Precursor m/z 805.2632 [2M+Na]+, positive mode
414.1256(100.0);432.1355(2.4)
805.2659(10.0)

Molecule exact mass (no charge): 391.1366
Determine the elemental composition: C19H22FN3O3S
Instrument: Bruker timsTOF Pro 2
Energy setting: 20 eV
Collision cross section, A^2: 274.7
